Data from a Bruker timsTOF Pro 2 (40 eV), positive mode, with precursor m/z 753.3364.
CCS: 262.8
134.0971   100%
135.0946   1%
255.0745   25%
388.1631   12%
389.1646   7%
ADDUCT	[2M+Na]+
FORMULA	C21H23N3O3
GROUPS	ester; methoxy; benzene ring; pyridine; imidazole
SMILES	c1(OC)cccc(-c2nc(C(=O)OCCCc3cccc(C)n3)c(C)[nH]2)c1
